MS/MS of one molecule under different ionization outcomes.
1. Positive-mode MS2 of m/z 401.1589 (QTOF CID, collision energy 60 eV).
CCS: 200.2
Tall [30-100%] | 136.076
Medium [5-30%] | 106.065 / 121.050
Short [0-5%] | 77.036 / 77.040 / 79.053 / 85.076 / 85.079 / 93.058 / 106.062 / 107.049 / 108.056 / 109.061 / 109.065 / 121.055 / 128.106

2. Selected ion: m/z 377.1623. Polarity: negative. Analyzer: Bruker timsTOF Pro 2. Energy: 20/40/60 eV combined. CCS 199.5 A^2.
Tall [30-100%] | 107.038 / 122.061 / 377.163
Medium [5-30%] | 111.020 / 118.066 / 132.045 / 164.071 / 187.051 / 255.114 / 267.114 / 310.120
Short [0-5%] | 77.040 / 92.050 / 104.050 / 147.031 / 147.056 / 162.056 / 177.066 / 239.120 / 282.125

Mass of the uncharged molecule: 378.1697 from 401.1589 as [M+Na]+; 378.1696 from 377.1623 as [M-H]-.
1. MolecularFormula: C21H22N4O3
2. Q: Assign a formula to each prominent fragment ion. from the [M-H]- precursor, 267.114 C16H15N2O2-, 255.114 C15H15N2O2-, 164.071 C9H10NO2-, 122.061 C7H8NO-, 118.066 C8H8N-
3. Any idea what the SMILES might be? COc1cccc(NC(=O)CN(Cc2nc(C3CC3)no2)c2ccccc2)c1
